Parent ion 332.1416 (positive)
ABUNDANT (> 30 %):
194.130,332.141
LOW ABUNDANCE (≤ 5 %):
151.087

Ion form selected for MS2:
[M+H]+
Neutral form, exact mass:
331.1332
Which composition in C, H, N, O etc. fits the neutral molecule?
C17H18FN3O3
What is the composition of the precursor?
C17H19FN3O3+
Which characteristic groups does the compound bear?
amide; phenol; methoxy; benzene ring; pyridine; piperazine; aryl fluoride
What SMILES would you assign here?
c1(F)ccc(C(=O)N2CCN(c3cc(OC)ccn3)CC2)c(O)c1
Instrument:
Bruker timsTOF Pro 2
Energy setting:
20 eV
